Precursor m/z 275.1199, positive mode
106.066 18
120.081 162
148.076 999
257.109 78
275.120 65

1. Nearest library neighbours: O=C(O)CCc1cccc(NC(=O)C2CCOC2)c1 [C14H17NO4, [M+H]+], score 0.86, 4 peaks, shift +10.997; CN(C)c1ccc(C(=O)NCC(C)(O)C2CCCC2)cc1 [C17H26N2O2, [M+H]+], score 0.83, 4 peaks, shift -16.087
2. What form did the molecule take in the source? [M+H]+
3. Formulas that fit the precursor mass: C16H19O2P (+1.3 ppm), C7H17ClF2N6O (+2.1 ppm), C15H15FN2O2 (+3.2 ppm), C14H20ClFO2 (-3.5 ppm), C9H17F3N2O4 (-5.2 ppm); 24 CHNOPSFCl formulas within 10 ppm
4. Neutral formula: C15H15FN2O2
5. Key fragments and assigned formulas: 257.109 C15H14FN2O+; 120.081 C8H10N+
6. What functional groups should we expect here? amide, phenol, benzene ring, pyridine, aryl fluoride
7. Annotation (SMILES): O=C(CCCc1ccccn1)Nc1cc(F)ccc1O
8. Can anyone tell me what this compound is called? N-(5-fluoro-2-hydroxyphenyl)-4-(pyridin-2-yl)butanamide
9. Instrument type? Bruker timsTOF Pro 2
10. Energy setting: 20 eV
11. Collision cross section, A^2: 164.8
